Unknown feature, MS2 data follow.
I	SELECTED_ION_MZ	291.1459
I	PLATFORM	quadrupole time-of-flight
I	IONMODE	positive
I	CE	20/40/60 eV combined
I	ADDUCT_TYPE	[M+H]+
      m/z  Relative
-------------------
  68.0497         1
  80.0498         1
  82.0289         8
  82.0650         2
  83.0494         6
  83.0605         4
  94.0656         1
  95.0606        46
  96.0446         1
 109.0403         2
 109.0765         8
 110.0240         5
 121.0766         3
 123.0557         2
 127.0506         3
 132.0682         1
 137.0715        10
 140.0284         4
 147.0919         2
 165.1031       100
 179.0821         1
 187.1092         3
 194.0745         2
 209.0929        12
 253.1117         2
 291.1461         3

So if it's [M+H]+, the molecule itself is 291.1459 - 1.0073 = 290.1386 Da.
A 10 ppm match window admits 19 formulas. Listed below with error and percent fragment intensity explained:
C14H18N4O3 +2.5 ppm, 96%
C9H19ClN8O +5.5 ppm, 94%
C8H19N8O2P +6.1 ppm, 95%
Rather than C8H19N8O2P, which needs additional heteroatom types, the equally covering C14H18N4O3 is selected (+2.5 ppm, RDBE 8).
Consistent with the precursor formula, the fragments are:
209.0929 C10H13N2O3+, loss of C4H6N2
165.1031 C9H13N2O+, loss of C5H6N2O2
137.0715 C7H9N2O+, loss of C7H10N2O2
109.0765 C6H9N2+, loss of C8H10N2O3
95.0606 C5H7N2+, loss of C9H12N2O3
83.0494 C5H7O+, loss of C9H12N4O2
82.0289 C4H4NO+, loss of C10H15N3O2
Pretty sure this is Cc1cc(C(=O)NC2CCCOC2c2cnn(C)c2)on1 - formula checks out as C14H18N4O3.
